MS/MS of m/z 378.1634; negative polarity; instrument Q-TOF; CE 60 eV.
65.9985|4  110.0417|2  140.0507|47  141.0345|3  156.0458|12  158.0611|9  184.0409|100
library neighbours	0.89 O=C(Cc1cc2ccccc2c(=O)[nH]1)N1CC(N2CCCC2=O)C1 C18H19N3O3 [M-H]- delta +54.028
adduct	[M-H]-
formula	C22H22FN3O2
fragments	184.0409 C11H6NO2-; 156.0458 C10H6NO-; 140.0507 C10H6N-
rdbe	13
smiles	O=C(Cc1cc2ccccc2c(=O)[nH]1)N1CCCN(c2ccccc2F)CC1
